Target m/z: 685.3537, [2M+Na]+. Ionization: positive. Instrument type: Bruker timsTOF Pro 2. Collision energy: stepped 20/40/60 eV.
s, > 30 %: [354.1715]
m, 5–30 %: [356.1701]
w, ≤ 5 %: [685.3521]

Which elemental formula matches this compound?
C16H29NO4S
Write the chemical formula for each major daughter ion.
354.1715 C16H29NNaO4S+
